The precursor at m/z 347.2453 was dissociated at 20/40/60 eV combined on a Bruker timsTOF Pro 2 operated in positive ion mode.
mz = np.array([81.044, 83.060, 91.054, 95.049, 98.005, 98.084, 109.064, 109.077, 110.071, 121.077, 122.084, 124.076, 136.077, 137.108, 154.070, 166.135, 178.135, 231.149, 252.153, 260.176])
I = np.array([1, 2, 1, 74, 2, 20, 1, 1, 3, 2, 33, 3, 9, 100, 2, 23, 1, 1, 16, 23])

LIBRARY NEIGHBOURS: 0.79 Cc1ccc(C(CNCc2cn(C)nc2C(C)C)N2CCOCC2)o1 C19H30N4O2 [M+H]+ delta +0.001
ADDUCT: [M+H]+
FORMULA: C19H30N4O2
SMILES: Cc1ccc(C(CNCc2c[nH]nc2C(C)(C)C)N2CCOCC2)o1
